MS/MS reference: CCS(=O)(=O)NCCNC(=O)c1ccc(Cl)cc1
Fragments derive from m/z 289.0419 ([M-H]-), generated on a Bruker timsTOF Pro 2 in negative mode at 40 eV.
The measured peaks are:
#mass/charge	I	assignment
61.971	34	NOS-
63.963	80	O2S-
78.975	341	HNO2S-
79.982	999	H2NO2S-
108.013	913	C2H6NO2S-
111.001	104	C6H4Cl-
154.006	24	C7H5ClNO-
197.048	87	C9H10ClN2O-
CCS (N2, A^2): 164.4
